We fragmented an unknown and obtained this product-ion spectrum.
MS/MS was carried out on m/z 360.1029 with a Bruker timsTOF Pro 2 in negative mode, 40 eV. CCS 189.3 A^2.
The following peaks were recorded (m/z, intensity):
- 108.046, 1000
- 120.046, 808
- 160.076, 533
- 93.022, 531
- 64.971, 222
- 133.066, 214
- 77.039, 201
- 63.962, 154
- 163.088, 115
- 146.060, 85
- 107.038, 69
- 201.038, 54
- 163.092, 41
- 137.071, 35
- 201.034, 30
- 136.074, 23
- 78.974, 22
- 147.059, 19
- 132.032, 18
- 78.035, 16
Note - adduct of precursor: [M-H]-
Mass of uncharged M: 361.1096
Ion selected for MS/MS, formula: C17H18N3O4S-
Assign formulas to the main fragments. 160.076 C10H10NO-, 120.046 C7H6NO-, 108.046 C6H6NO-
Label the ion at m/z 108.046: C6H6NO-
Anyone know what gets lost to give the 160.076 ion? C7H8N2O3S
Formula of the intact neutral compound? C17H19N3O4S
From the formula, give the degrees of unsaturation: 10
Functional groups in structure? amide, methoxy, sulfonamide, benzene ring, pyridine
Resolved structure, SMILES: COc1cc(CNS(=O)(=O)C2CN(C(=O)c3ccccc3)C2)ccn1
